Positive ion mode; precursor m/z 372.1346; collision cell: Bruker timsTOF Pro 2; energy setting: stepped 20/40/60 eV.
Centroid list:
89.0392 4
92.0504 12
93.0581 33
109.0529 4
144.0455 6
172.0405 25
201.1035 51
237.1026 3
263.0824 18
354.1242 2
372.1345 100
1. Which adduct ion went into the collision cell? [M+H]+
2. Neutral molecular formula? C22H17N3O3
3. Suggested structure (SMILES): O=C(Nc1cccc(OCc2ccccn2)c1)c1c[nH]c(=O)c2ccccc12
4. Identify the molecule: 1-oxo-N-{3-[(pyridin-2-yl)methoxy]phenyl}-1,2-dihydroisoquinoline-4-carboxamide
